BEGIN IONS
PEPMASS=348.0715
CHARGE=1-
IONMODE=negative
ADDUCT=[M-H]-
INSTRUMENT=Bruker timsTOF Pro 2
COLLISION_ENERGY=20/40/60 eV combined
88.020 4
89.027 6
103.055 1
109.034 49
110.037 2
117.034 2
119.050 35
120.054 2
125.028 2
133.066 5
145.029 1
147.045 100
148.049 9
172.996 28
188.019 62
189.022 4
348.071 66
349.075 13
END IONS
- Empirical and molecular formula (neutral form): C17H16FNO4S
- What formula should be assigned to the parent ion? C17H15FNO4S-
- Give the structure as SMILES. O=C(Nc1ccc(S(C)(=O)=O)c(F)c1)C1COc2ccccc2C1
- What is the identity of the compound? N-(3-fluoro-4-methanesulfonylphenyl)-3,4-dihydro-2H-1-benzopyran-3-carboxamide
